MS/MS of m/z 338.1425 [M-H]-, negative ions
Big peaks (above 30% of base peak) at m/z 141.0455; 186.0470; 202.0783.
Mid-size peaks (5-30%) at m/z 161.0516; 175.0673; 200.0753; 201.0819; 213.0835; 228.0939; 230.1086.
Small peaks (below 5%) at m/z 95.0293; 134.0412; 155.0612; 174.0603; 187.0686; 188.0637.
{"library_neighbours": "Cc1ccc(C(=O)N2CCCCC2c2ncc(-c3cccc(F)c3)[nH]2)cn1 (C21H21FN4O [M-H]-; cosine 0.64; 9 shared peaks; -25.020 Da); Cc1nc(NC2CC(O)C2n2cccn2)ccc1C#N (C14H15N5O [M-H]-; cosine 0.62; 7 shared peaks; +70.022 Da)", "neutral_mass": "339.1495", "formula": "C18H18FN5O", "rdbe": "12", "smiles": "O=C(Cc1ccn[nH]1)N1CCCC1c1nc(-c2ccccc2F)c[nH]1", "instrument": "Bruker timsTOF Pro 2", "collision_energy": "60 eV", "ccs": "201.0"}
